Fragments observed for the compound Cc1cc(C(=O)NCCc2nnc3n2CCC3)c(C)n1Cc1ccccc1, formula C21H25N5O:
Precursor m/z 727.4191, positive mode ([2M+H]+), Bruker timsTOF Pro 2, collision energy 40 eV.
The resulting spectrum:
136.0885 0.032
179.0932 0.041
212.1072 0.448
364.2137 1.000
